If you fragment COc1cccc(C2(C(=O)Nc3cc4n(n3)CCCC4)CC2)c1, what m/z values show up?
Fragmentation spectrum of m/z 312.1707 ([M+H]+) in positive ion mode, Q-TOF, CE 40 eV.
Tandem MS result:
Medium, 5 to 30%	117.0702 [C9H9+] 132.0572 [C7H6N3+] 115.0543 [C9H7+] 138.1029 [C7H12N3+] 279.1360 [C17H17N3O+] 107.0491 [C7H7O+] 119.0857 [C9H11+] 251.1304 164.0818 [C8H10N3O+] 278.1290 [C17H16N3O+] 164.1189 [C9H14N3+] 239.1092 136.0869 [C7H10N3+]
Strong, over 30%	147.0809 [C10H11O+] 91.0541 [C7H7+] 294.1602 [C18H20N3O+]
